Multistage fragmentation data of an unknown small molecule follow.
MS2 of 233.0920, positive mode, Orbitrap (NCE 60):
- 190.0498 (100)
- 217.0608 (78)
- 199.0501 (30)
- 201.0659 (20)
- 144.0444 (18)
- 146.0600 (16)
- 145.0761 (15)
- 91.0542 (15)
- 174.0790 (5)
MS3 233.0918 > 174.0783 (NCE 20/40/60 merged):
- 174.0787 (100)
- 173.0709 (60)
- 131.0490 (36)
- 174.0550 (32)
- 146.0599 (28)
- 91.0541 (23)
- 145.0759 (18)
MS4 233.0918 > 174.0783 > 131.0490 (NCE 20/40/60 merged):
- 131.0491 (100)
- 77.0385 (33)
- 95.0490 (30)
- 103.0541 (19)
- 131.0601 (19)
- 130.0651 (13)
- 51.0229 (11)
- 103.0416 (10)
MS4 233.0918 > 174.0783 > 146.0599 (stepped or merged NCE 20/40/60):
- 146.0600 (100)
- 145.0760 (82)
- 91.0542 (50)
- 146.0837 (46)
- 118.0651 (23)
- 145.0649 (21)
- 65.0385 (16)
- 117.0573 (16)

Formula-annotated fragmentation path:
C12H13N2O3+ -(C2H3O2)-> C10H10N2O+ -(CH3N2)-> C9H7O+
C12H13N2O3+ -(C2H3O2)-> C10H10N2O+ -(CH2N)-> C9H8NO+
1. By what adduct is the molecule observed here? [M+H]+
2. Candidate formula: C12H12N2O3
3. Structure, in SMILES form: COc1ccc(C(=O)O)cc1-c1ccnn1C
